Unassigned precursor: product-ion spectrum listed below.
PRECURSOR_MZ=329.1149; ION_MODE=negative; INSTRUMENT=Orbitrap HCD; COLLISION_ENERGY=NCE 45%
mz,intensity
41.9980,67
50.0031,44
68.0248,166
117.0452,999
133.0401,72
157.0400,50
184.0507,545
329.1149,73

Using [M-H]-, the arithmetic 329.1149 + 1.0073 gives 330.1222 Da for M.
Tolerance 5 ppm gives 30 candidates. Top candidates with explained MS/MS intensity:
C10H18N8O3S -0.2 ppm, 100%
C13H14F4N6 +1.7 ppm, 97%
C18H14N6O -2.2 ppm, 100%
C10H16ClFN10 -3.1 ppm, 97%
C15H23FN2OS2 -4.3 ppm, 91%
Equal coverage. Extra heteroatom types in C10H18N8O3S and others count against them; C18H14N6O stands (-2.2 ppm, RDBE 15).
Can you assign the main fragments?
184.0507 C10H6N3O-, loss of C8H7N3
157.0400 C9H5N2O-, loss of C9H8N4
68.0248 C2H2N3-, loss of C16H11N3O
50.0031 C3N-, loss of C15H13N5O
41.9980 CNO-, loss of C17H13N5; cyanate
Substructure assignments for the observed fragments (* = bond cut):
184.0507 *C(=O)Nc1ccc(-n2ccnc2)cc1
68.0248 *n1cnnc1
These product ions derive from O=C(Nc1ccc(-n2ccnc2)cc1)c1ccc(-n2cnnc2)cc1, molecular formula C18H14N6O.
